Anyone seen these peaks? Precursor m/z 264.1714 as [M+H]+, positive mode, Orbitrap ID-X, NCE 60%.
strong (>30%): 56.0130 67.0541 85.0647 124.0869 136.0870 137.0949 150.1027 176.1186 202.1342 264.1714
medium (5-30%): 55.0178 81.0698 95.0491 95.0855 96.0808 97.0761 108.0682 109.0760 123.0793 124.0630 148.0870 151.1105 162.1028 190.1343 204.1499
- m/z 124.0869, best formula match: C6H10N3+
- Empirical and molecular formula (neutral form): C14H21N3O2
- Double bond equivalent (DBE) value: 6
- Structural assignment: CCc1cc(N2CCCC(CCC(=O)O)C2)ncn1
